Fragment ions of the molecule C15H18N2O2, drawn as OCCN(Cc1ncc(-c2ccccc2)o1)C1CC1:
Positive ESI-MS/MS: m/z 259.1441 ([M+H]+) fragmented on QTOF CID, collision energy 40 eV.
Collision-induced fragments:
over 30% at m/z 103.0547.
5 to 30% at m/z 77.0389,105.0340,158.0606.
up to 5% at m/z 114.0921.
